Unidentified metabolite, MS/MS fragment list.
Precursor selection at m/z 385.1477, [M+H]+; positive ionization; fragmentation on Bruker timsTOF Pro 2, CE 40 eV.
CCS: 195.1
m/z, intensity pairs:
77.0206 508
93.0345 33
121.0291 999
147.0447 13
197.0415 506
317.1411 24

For [M+H]+ the neutral molecule weighs 385.1477 - 1.0073 = 384.1404.
Taking C20H18F2N4O2 from the 126 candidates at 10 ppm (+1.7 ppm error, RDBE 13).
Diagnostic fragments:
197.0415 C10H7F2O2+, loss of C10H12N4
121.0291 C7H5O2+, loss of C13H14F2N4
77.0206 C3H3F2+, loss of C17H16N4O2
With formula C20H18F2N4O2, the structure that explains the spectrum is CCc1n[nH]c(-c2ccccc2NC(=O)c2ccc(OC3CC3(F)F)cc2)n1.
